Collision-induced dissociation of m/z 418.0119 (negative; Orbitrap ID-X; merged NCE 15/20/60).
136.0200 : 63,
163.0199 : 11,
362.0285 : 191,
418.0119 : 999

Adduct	[M+Cl]-
Formula	C17H12F3NO4S
Smiles	CS(=O)(=O)c1ccc(Oc2cc(F)cc(C#N)c2)c2c1C(O)C(F)(F)C2
